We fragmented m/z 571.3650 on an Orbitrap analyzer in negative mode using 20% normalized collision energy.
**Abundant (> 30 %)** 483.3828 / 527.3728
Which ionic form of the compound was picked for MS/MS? [M-H]-
Which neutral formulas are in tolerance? C31H52F3N2O2P (+0.7 ppm), C34H52O7 (+1.7 ppm), C26H56N2O9S (+2.8 ppm), C27H55ClF2N4O2S (+3.6 ppm); 86 CHNOPSFCl formulas within 5 ppm
Provide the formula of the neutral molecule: C34H52O7
Natural-product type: Terpenoids > Triterpenoids
Top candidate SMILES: C=C(CCC(C)C1CCC2(C)C3=C(CC(O)C12C)C1(C)CCC(OC(=O)CC(=O)O)C(C)(C)C1CC3)C(C)C(=O)O
